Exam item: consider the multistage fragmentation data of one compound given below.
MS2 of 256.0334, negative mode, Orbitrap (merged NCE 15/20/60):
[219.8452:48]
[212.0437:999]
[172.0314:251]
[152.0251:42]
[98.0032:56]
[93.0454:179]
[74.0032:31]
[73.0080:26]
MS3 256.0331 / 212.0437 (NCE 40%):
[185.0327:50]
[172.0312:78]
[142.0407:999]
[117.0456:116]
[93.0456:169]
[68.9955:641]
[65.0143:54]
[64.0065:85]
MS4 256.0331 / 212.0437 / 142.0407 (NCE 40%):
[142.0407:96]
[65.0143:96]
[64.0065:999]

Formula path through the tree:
C10H5F3N3O2-, minus CO2 gives C9H5F3N3-, minus CHF3 gives C8H4N3-
Question: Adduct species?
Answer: [M-H]-
Question: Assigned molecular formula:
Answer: C10H6F3N3O2
Question: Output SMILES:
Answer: O=C(O)c1cnn(-c2ccccn2)c1C(F)(F)F
